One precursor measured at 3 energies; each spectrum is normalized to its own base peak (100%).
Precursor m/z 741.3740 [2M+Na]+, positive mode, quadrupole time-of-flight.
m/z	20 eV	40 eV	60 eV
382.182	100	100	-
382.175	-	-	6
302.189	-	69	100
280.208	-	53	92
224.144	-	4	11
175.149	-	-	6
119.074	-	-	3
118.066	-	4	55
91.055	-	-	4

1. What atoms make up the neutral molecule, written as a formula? C21H29NO2S
2. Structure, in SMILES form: Cc1cc(C(C)(C)C)cc(C)c1CNc1ccccc1CS(C)(=O)=O
